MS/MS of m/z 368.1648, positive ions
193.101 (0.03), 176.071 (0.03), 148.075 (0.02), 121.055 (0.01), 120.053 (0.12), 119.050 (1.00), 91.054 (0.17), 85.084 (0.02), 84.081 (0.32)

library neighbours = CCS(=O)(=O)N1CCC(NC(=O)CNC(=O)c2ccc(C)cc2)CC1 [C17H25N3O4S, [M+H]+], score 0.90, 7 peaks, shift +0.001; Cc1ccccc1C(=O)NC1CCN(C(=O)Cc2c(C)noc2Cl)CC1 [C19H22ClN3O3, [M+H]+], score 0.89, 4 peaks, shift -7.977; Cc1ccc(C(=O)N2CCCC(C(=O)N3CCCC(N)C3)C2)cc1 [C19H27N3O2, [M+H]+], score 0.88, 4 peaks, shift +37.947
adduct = [M+H]+
formula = C17H25N3O4S
fragments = 119.050 C8H7O+, 91.054 C7H7+, 84.081 C5H10N+
smiles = O=C(CNC(=O)c1ccc(C)cc1)N1CCC(N(C)S(C)(=O)=O)CC1
instrument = Bruker timsTOF Pro 2
collision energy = 40 eV
ccs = 181.5
